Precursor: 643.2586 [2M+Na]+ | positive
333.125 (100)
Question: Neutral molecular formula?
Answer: C13H16F2N6O
Question: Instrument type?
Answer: Bruker timsTOF Pro 2
Question: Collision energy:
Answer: 60 eV
Question: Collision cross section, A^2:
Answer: 238.5
